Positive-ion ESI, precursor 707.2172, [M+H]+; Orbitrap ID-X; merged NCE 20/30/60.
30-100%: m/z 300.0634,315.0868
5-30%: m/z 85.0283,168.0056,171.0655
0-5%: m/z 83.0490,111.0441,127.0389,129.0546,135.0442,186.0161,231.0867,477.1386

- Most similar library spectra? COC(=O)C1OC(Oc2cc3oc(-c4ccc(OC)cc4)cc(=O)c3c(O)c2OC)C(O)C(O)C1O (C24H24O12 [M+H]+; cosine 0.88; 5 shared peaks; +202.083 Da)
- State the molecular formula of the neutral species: C33H38O17
- What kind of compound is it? Flavonoids / Flavonoid glycosides
- Proposed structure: COc1ccc(-c2cc(=O)c3c(O)c(OC)c(OC4OC(COC5OC(C)C(O)C(OC(C)=O)C5OC(C)=O)C(O)C(O)C4O)cc3o2)cc1
- So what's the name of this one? Isolinariinn C
